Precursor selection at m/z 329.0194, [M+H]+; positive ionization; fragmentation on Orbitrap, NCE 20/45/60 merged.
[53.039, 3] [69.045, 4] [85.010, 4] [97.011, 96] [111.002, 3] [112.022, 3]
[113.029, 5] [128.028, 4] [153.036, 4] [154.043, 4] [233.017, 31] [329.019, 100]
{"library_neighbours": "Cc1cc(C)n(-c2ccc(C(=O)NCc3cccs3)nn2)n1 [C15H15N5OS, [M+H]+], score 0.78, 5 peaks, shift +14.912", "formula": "C11H12N4O2S3", "smiles": "O=S(=O)(NCc1cccs1)c1c(C)nc2sc(C)nn12", "name": "2,6-DIMETHYL-N-[(THIOPHEN-2-YL)METHYL]IMIDAZO[2,1-B][1,3,4]THIADIAZOLE-5-SULFONAMIDE"}
